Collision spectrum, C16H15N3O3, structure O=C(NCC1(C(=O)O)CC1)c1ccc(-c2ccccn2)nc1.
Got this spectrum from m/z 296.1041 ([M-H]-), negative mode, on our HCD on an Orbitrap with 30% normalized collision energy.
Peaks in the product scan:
296.1034;92% 252.1134;12% 250.0978;3% 199.0507;4% 198.0666;100% 155.0608;26% 143.0610;3% 41.9981;49%
